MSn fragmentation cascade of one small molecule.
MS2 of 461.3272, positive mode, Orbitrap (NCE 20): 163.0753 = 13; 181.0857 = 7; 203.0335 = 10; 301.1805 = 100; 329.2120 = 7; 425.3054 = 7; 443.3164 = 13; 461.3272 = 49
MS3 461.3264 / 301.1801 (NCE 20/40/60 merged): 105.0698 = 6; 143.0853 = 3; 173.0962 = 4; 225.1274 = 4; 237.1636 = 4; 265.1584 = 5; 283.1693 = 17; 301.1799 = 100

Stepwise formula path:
C28H45O5+, minus C9H20O2 gives C19H25O3+
Adduct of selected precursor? [M+H-H2O]+
What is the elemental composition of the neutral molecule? C28H46O6
Deduced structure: CC(C)C(C)CC(O)C(C)(O)C1CCC2(O)C3=CC(=O)C4CC(O)C(O)CC4(C)C3CCC12C
